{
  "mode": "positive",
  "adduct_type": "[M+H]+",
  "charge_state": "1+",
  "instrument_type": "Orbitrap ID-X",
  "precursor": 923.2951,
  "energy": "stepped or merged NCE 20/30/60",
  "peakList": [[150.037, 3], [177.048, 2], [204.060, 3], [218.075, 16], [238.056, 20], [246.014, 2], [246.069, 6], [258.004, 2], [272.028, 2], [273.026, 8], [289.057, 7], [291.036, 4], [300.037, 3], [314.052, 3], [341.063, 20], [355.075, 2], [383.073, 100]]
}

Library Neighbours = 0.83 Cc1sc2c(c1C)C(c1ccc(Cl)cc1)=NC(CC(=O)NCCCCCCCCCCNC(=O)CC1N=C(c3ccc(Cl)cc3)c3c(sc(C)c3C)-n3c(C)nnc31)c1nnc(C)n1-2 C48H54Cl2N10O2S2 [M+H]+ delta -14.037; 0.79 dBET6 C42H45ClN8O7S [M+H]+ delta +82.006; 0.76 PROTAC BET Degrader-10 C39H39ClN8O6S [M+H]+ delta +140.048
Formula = C46H47ClN8O9S
Smiles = N1(C2CCC(=O)NC2=O)C(=O)c2cccc(NCCOCCOCCOCCOc3ccc(NC(=O)CC4N=C(c5ccc(Cl)cc5)c5c(sc(C)c5C)-n5c(C)nnc54)cc3)c2C1=O
